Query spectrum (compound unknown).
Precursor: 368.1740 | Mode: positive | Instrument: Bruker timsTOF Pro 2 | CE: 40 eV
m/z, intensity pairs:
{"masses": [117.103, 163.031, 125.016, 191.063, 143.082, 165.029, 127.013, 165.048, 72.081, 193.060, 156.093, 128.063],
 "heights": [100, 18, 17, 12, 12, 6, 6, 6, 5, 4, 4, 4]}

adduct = [M+H]+
formula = C18H26ClN3O3
smiles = CCNC(=O)C(C)NC(=O)NCC1(c2cccc(Cl)c2)CCOCC1
name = 2-[({[4-(3-chlorophenyl)oxan-4-yl]methyl}carbamoyl)amino]-N-ethylpropanamide
